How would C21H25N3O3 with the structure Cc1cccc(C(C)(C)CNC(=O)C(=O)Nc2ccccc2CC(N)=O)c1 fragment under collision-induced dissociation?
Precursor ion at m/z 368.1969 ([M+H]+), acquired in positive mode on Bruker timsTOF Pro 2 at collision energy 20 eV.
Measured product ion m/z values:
[351.171, 999], [134.061, 538], [205.061, 169], [190.123, 104], [147.118, 92], [323.176, 53], [105.071, 47], [160.040, 38],
[132.045, 35], [177.067, 25]
CCS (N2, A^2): 194.1
